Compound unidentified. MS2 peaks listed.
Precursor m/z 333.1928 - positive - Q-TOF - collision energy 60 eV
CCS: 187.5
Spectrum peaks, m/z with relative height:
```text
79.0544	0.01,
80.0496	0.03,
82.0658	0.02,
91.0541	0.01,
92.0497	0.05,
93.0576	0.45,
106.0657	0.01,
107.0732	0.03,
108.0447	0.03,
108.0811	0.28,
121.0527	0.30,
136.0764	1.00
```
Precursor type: [M+H]+
Any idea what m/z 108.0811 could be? C7H10N+
From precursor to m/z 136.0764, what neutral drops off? C9H15N3O2
Chemical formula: C17H24N4O3
Putative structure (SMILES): Cc1noc(C2CC(O)C(CNC(=O)c3ccn(C)c3CC)C2)n1
